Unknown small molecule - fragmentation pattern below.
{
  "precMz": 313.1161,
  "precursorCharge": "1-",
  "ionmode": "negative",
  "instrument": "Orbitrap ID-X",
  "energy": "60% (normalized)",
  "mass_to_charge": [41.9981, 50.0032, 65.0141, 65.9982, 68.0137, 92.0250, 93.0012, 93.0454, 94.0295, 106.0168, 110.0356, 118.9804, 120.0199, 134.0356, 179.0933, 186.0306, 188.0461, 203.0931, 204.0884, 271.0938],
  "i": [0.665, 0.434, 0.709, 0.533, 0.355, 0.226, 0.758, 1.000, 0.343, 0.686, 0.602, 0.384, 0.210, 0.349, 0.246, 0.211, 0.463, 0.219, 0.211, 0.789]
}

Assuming [M-H]-, subtracting the adduct gives 313.1161 + 1.0073 = 314.1234 Da for the neutral.
24 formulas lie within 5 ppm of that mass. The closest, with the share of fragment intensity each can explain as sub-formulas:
C13H22N4OS2 -0.4 ppm, 81%
C11H24FN2O3PS +1.4 ppm, 64%
C13H14N8O2 -1.9 ppm, 88%
C8H14F4N8O +2.2 ppm, 75%
C12H18N4O6 +2.4 ppm, 78%
Scoring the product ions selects C13H14N8O2 (mass error -1.9 ppm, RDBE 11).
What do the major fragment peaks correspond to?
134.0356 C6H4N3O-, loss of C7H9N5O
68.0137 C3H2NO-, loss of C10H11N7O
65.9982 C3NO-, loss of C10H13N7O
65.0141 C3HN2-, loss of C10H12N6O2
41.9981 CNO-, loss of C12H13N7O; cyanate
The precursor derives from Molidustat (C13H14N8O2), SMILES C1COCCN1c1cc(-n2[nH]cc(-n3ccnn3)c2=O)ncn1.
